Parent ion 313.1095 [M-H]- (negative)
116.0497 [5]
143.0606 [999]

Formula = C19H14N4O
Class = Quinolines and derivatives
Name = 1,3-Di-6-quinolylurea
Smiles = O=C(Nc1ccc2ncccc2c1)Nc1ccc2ncccc2c1
Instrument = Orbitrap ID-X
Collision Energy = NCE 60
